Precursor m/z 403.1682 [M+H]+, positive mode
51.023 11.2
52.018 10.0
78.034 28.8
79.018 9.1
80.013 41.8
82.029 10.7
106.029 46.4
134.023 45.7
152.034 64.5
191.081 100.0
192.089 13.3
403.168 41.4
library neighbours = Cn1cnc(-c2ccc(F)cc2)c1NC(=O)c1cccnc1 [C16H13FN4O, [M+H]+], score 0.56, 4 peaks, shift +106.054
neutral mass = 402.1613
candidate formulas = C24H22F4O (+0.6 ppm), C21H26N2O4S (-1.0 ppm), C10H22F3N10O2P (-1.9 ppm), C11H27N6O8P (-4.7 ppm); 68 CHNOPSFCl formulas within 5 ppm
formula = C21H26N2O4S
fragments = 191.081 C10H11N2O2+, 134.023 C7H4NO2+, 106.029 C6H4NO+, 80.013 C4H2NO+, 78.034 C5H4N+
groups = lactam; aniline nitrogen; sulfonamide; benzene ring
smiles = c1c(NS(=O)(=O)c2c(C)c(C)c(C)c(C)c2C)ccc2c1C(=O)N(C)CCO2
instrument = Orbitrap ID-X, MSn scans merged into one pseudo-MS2
collision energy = merged NCE 20/30/40/60
